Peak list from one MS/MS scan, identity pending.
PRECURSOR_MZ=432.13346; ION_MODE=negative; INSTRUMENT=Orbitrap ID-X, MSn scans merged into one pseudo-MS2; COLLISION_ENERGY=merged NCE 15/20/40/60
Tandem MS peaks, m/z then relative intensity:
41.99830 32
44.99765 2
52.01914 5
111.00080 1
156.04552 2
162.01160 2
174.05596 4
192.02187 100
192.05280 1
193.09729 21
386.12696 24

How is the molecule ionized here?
[M+HCOO]-
Theoretical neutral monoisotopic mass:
387.1350
Parent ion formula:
C21H23ClN3O5-
Interpreted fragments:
386.12696 C20H21ClN3O3-, 193.09729 C10H13N2O2-, 192.02187 C10H7ClNO-, 52.01914 C3H2N-, 41.99830 CNO-
What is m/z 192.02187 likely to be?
C10H7ClNO-
Give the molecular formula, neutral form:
C20H22ClN3O3
Tentative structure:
O=C(NC1CC(=O)N(c2ccc(Cl)cc2)C1)N(CCO)Cc1ccccc1
